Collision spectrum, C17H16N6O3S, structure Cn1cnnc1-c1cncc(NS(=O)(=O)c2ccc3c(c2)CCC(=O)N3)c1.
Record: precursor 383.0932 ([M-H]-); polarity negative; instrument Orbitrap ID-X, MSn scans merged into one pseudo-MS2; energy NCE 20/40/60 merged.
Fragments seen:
# MEDIUM (5-30%)
91.0302 [C5H3N2-],104.0380,116.0255,132.0442,144.0454 [C9H6NO-],146.0611 [C9H8NO-],383.0934 [C17H15N6O3S-]
# LARGE (30-100%)
118.0411,159.0550,172.0628 [C8H6N5-],174.0785 [C8H8N5-],236.0829
